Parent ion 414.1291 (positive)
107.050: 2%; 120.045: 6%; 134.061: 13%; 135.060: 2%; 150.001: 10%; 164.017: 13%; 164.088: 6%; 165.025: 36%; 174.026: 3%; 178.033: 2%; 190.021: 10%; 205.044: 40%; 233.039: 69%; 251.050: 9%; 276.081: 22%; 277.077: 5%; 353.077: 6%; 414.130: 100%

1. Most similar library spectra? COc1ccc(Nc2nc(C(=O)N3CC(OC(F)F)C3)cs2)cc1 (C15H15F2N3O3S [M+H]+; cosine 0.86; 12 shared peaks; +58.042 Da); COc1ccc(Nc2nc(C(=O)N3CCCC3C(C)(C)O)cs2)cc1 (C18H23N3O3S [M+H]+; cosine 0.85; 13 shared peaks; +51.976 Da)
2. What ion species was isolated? [M+H]+
3. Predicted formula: C21H20FN3O3S
4. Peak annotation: 353.077 C19H14FN2O2S+; 164.088 C10H11FN+
5. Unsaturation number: 13
6. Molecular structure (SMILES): COc1ccc(Nc2nc(C(=O)N3CCOC(c4ccccc4F)C3)cs2)cc1
7. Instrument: Bruker timsTOF Pro 2
8. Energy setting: stepped 20/40/60 eV
9. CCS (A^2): 202.4
